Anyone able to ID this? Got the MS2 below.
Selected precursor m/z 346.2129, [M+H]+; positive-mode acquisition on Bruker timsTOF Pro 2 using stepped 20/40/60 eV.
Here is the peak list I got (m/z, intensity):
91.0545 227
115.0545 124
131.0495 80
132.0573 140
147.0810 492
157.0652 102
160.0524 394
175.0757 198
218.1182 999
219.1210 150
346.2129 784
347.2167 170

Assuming [M+H]+, what neutral mass results? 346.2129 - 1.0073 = 345.2056 Da.
How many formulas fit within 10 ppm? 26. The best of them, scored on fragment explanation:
C12H27N9OS -0.9 ppm, 80%
C19H27N3O3 +1.1 ppm, 90%
C14H28ClN7O +3.6 ppm, 59%
C12H24FN9O2 +5.6 ppm, 73%
Given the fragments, C19H27N3O3 is the most plausible formula (+1.1 ppm; RDBE 8).
Interpreting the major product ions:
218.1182 C13H16NO2+, loss of C6H12N2O
175.0757 C11H11O2+, loss of C8H17N3O
157.0652 C11H9O+, loss of C8H19N3O2
147.0810 C10H11O+, loss of C9H17N3O2
131.0495 C9H7O+, loss of C10H21N3O2
115.0545 C9H7+, loss of C10H21N3O3
91.0545 C7H7+, loss of C12H21N3O3; benzyl/tropylium
Portions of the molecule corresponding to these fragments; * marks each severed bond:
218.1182 *CCNC(=O)C1CC1c1ccc(OC)cc1
175.0757 *C(=O)C1CC1c1ccc(OC)cc1
147.0810 *C1CC1c1ccc(OC)cc1
131.0495 *Oc1ccc(C2CC2*)cc1
This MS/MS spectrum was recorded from COc1ccc(C2CC2C(=O)NCCN2CCN(C(C)=O)CC2)cc1, which has the formula C19H27N3O3.
